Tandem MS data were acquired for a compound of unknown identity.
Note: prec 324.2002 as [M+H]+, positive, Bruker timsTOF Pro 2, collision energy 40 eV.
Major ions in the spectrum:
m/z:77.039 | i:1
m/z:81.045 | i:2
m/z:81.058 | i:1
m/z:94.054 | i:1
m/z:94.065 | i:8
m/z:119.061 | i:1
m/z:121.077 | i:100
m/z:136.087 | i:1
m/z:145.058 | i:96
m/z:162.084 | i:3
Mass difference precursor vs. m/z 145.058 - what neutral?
C10H17N3
Molecular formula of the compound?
C16H23F2N5
Proposed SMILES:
CC(C)n1ncc2c1C(NCc1cnn(CC(F)F)c1)CCC2
